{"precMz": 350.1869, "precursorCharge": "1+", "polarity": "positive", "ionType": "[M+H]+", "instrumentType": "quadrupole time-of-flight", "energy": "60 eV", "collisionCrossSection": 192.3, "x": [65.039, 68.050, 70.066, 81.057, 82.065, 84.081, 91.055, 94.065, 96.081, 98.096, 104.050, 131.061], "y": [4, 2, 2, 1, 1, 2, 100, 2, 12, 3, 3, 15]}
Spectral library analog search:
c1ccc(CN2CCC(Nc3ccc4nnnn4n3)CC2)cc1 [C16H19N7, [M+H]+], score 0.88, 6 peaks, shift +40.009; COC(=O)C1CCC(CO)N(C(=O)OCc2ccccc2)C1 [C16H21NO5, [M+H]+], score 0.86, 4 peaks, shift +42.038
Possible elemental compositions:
C12H25FN7O2P (+1.4 ppm), C18H24FN3O3 (-1.6 ppm), C21H23N3O2 (+1.7 ppm), C17H19N9 (+9.4 ppm); 41 CHNOPSFCl formulas within 10 ppm
MolecularFormula:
C21H23N3O2
Structure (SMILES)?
N#Cc1ccccc1NC(=O)CN1CCC(OCc2ccccc2)CC1
